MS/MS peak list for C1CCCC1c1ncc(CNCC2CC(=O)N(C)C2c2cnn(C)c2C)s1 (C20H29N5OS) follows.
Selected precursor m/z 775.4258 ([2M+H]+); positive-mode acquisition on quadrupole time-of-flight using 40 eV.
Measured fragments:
166.070:52 192.114:3 194.130:15 194.141:5 195.097:24 206.128:4 223.158:8 357.174:6 388.216:100
Ion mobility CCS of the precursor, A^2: 284.1
